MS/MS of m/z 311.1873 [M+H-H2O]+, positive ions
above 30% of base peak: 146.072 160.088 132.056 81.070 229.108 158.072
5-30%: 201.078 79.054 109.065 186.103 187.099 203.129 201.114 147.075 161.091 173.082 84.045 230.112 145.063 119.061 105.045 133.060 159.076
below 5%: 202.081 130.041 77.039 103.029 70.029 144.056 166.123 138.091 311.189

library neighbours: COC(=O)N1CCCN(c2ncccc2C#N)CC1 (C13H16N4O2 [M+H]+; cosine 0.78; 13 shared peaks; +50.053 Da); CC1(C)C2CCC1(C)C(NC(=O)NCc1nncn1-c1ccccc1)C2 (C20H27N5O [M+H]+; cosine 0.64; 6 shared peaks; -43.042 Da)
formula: C18H24N4O2
precursor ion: C18H23N4O+
fragments: 229.108 C12H13N4O+, 160.088 C9H10N3+, 146.072 C8H8N3+, 132.056 C7H6N3+, 81.070 C6H9+
groups: amide; alcohol; nitrile; pyridine
smiles: CC(O)(CC(=O)N1CCCN(c2ncccc2C#N)CC1)C1CC1
name: 2-[4-(3-cyclopropyl-3-hydroxybutanoyl)-1,4-diazepan-1-yl]pyridine-3-carbonitrile
instrument: Bruker timsTOF Pro 2
collision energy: 40 eV
ccs: 170.2
